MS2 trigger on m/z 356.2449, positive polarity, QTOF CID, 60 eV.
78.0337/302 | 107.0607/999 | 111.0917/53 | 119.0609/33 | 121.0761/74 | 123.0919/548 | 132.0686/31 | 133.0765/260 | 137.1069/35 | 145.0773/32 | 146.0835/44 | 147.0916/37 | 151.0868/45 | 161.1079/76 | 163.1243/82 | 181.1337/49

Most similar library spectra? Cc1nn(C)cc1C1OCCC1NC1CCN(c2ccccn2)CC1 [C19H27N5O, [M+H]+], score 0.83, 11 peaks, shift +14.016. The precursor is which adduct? [M+H]+. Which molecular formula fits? C20H29N5O. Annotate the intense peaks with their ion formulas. 123.0919 C7H11N2+, 107.0607 C6H7N2+, 78.0337 C5H4N+. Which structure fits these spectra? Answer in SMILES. n1c(C)c(C2OCCC2NC2CCN(c3ccccn3)CC2)c(C)n1C.
